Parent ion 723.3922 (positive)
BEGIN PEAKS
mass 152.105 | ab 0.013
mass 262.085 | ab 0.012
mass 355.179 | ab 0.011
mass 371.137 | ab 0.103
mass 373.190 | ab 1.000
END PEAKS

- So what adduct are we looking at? [2M+Na]+
- Molecular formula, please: C19H27FN2O3
- Which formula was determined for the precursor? C38H54F2N4NaO6+
- Please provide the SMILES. CC(C)C(NC(=O)c1ccccc1F)C(=O)N(C)CC1(O)CCCC1
- MS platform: Bruker timsTOF Pro 2
- Collision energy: 60 eV
- CCS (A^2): 254.0
